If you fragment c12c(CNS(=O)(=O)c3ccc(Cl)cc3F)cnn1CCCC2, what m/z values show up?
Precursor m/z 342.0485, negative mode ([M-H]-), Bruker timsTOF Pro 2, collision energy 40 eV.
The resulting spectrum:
S over 30% | 207.964, 187.957
M 5 to 30% | 174.962, 77.966, 111.002, 294.010, 144.002, 128.993
CCS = 174.1
